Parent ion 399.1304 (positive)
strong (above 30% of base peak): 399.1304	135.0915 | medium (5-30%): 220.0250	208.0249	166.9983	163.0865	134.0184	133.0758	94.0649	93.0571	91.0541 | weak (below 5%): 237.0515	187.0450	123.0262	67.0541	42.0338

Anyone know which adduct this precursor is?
[M+H]+
Give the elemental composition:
C20H22N4OS2
Please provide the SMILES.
Cc1nc(-c2cc3c(s2)CCN(C(=O)C2CCc4cnn(C)c4C2)C3)cs1
MS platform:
Orbitrap ID-X, MSn scans merged into one pseudo-MS2
Which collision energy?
stepped or merged NCE 15/20/40/45/60
